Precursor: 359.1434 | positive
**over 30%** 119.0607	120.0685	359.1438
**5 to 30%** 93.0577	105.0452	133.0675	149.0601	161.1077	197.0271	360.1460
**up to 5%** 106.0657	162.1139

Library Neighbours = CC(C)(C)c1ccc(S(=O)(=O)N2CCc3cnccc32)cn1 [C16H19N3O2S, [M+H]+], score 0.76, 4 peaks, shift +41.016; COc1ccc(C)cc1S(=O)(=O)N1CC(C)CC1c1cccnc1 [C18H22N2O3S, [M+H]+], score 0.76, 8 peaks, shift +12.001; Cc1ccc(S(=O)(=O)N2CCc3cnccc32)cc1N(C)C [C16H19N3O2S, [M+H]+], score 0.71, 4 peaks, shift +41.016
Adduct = [M+H]+
Formula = C19H22N2O3S
Precursor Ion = C19H23N2O3S+
Fragments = 161.1077 C10H13N2+; 120.0685 C7H8N2+; 119.0607 C7H7N2+
Smiles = CC1CC(c2cccnc2)N(S(=O)(=O)c2ccc3c(c2)CC(C)O3)C1
Name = 3-{4-methyl-1-[(2-methyl-2,3-dihydro-1-benzofuran-5-yl)sulfonyl]pyrrolidin-2-yl}pyridine
Instrument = Bruker timsTOF Pro 2
Collision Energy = stepped 20/40/60 eV
Ccs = 190.1
